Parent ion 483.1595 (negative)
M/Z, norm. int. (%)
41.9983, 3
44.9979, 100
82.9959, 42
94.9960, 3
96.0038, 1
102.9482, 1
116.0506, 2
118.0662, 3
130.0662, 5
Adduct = [M+HCOO]-
Neutral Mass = 438.1613
Candidate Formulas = C24H26N2O4S (-0.1 ppm), C11H29Cl2FN10OS (+1.2 ppm), C19H26F4N2O3S (+2.9 ppm), C26H27ClO4 (+3.4 ppm); 115 CHNOPSFCl formulas within 5 ppm
Formula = C24H26N2O4S
Smiles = COc1cc(C(=O)NCC(c2cccs2)N2CCc3ccccc32)cc(OC)c1OC
Instrument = Orbitrap ID-X
Collision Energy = 60% (normalized)
